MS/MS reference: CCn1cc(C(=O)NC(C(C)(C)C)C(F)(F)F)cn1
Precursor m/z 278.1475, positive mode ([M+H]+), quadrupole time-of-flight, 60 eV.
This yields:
STRONG: 95.0242 | MEDIUM: 123.0560 | WEAK: 97.0761
CCS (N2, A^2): 161.0
